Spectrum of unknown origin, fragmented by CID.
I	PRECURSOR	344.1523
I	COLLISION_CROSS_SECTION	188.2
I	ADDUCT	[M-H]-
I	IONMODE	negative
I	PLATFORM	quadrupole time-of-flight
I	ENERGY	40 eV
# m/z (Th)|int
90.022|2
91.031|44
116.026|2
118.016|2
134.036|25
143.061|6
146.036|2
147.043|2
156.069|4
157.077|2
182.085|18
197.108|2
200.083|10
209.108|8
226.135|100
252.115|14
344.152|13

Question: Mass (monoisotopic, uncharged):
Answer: 345.1590
Question: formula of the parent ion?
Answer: C20H18N5O-
Question: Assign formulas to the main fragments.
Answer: 252.115 C15H14N3O-; 226.135 C14H16N3-; 182.085 C12H10N2-; 134.036 C6H4N3O-; 91.031 C5H3N2-
Question: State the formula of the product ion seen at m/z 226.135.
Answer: C14H16N3-
Question: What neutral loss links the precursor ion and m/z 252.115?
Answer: C5H4N2
Question: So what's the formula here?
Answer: C20H19N5O
Question: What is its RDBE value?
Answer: 14
Question: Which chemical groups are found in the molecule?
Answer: amide, nitrile, benzene ring, piperidine, imidazole
Question: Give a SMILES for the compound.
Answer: N#Cc1c[nH]c(C(=O)N2CCCCC2c2nc(-c3ccccc3)c[nH]2)c1
